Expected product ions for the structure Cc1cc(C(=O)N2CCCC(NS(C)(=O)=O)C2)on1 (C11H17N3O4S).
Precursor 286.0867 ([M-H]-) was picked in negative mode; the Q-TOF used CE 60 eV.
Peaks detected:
strong (>30%): 93.9965 78.9733 63.9631
medium (5-30%): 78.9857 64.9706
weak (<5%): 177.0717 120.0130
Ion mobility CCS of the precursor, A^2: 162.2
